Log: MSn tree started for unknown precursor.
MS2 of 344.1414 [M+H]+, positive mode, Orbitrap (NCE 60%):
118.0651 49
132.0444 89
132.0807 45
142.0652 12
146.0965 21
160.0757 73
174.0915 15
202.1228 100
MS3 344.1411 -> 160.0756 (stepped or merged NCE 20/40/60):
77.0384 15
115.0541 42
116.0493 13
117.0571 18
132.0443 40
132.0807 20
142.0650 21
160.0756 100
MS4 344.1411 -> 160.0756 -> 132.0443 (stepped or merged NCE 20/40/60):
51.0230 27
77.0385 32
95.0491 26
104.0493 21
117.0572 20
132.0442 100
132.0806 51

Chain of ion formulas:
C20H23ClNO2+ -(C10H13ClO)-> C10H10NO+ -(C2H4)-> C8H6NO+
FORMULA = C20H22ClNO2
NAME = 4-(4-Chloro-2-methyl-phenoxy)-1-(3,4-dihydro-2H-quinolin-1-yl)-butan-1-one
SMILES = Cc1cc(Cl)ccc1OCCCC(=O)N1CCCc2ccccc21
